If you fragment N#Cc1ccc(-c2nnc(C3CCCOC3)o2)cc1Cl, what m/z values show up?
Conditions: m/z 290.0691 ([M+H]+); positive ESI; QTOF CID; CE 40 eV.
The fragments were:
> 30 %: [178.018 [C8H5ClN3+] 163.006 [C8H4ClN2+]]
5–30 %: [272.059 [C14H11ClN3O+] 256.026 [C13H7ClN3O+] 164.002 163.989 [C8H3ClNO+] 95.050 85.066 [C5H9O+]]
Ion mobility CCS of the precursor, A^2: 171.0
